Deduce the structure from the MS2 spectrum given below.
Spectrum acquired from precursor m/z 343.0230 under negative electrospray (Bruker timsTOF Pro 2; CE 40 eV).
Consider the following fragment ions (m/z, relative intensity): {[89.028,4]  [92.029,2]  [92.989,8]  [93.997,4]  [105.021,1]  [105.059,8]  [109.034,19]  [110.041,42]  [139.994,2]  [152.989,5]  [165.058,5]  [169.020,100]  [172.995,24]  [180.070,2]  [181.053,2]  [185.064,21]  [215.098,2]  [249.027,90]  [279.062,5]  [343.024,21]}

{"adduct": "[M-H]-", "formula": "C13H13FN2O4S2", "smiles": "CNS(=O)(=O)c1cccc(S(=O)(=O)Nc2ccccc2F)c1"}
